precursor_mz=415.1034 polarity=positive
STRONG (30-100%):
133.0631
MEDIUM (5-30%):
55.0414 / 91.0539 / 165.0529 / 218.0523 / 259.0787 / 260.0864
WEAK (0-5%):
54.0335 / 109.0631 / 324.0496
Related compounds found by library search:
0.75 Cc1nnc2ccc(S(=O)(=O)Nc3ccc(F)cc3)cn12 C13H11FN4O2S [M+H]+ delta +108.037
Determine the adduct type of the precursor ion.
[M+H]+
Possible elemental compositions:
C20H16F2N4O2S (-0.2 ppm), C18H10F4N8 (-0.8 ppm), C11H25ClFN2O9P (-2.2 ppm), C23H15FN4OS (+2.6 ppm); 120 CHNOPSFCl formulas within 5 ppm
Based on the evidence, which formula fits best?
C20H16F2N4O2S
Give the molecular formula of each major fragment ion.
133.0631 C7H7N3+; 91.0539 C7H7+
Do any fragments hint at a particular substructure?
91.0539 = benzyl/tropylium
Can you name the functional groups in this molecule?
aniline nitrogen, sulfonamide, benzene ring, pyridine, aryl fluoride
What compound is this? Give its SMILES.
Cc1nnc2ccc(S(=O)(=O)N(Cc3ccccc3)c3cc(F)cc(F)c3)cn12
Instrument:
Orbitrap ID-X
Collision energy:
60% (normalized)
